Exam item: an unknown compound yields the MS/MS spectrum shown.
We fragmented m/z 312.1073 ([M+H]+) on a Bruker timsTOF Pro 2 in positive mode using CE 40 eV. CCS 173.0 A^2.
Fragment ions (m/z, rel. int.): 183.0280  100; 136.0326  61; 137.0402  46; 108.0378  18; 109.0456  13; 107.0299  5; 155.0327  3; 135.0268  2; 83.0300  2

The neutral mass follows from [M+H]+ as 312.1073 - 1.0073 = 311.1000 Da.
A 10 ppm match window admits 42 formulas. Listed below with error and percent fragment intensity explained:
C10H13F4N5O2 -1.7 ppm, 100%
C15H18FNO3S +2.8 ppm, 100%
C11H17F3N3O2P -3.3 ppm, 100%
C13H15F2N5S -5.1 ppm, 100%
Peak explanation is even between C15H18FNO3S and C10H13F4N5O2. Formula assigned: C15H18FNO3S (+2.8 ppm, RDBE 7).
Can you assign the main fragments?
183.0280 C9H8FOS+, loss of C6H11NO2
137.0402 C8H6FO+, loss of C7H13NO2S
136.0326 C8H5FO+, loss of C7H14NO2S
109.0456 C7H6F+, loss of C8H13NO3S; fluorobenzyl
108.0378 C7H5F+, loss of C8H14NO3S
Bond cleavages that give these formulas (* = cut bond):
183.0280 *C(=O)c1ccc(F)c(CSC)c1
137.0402 *Cc1cc(C(*)=O)ccc1F
136.0326 *Cc1cc(C(*)=O)ccc1F
109.0456 *Cc1cc(*)ccc1F
With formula C15H18FNO3S, the structure that explains the spectrum is CSCc1cc(C(=O)N2CCC(C(=O)O)CC2)ccc1F.
Caveat: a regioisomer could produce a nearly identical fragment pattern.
